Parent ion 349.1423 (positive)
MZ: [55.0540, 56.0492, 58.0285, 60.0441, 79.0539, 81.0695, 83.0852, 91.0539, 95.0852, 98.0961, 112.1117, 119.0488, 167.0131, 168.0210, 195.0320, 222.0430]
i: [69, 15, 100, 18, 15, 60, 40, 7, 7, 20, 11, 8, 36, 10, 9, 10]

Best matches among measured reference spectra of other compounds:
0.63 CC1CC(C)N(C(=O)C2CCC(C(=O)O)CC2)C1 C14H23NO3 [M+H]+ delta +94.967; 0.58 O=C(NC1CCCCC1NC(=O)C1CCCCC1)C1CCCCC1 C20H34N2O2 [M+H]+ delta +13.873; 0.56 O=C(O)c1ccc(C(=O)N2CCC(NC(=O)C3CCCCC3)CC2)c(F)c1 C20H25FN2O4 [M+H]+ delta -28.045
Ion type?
[M+H]+
Deduce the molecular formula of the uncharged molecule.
C17H21ClN4O2
Which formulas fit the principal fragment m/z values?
98.0961 C6H12N+, 83.0852 C6H11+, 81.0695 C6H9+, 58.0285 C2H4NO+, 55.0540 C4H7+
Give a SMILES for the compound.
COc1cc(-c2cn(CC(=O)NC3CCCCC3)nn2)ccc1Cl
Instrument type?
Orbitrap ID-X
Which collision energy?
60% (normalized)
